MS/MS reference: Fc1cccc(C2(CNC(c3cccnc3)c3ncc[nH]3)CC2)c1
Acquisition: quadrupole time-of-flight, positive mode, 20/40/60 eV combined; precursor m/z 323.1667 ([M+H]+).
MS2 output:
104.051:3[C7H6N+] 109.046:6[C7H6F+] 117.046:6[C7H5N2+] 118.053:3[C7H6N2+] 131.061:9[C8H7N2+] 149.077:10[C10H10F+] 157.065:6[C9H7N3+] 158.072:100[C9H8N3+] 166.103:2[C10H13FN+] 255.130:3[C16H16FN2+]
CCS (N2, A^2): 177.2
